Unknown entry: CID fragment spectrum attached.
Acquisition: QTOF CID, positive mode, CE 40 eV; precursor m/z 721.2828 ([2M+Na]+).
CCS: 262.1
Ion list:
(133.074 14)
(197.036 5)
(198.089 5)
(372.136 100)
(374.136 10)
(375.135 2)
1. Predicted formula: C17H23N3O3S
2. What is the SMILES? COc1ccc(C)c2c1N(S(=O)(=O)c1cn(C(C)C)cn1)CCC2
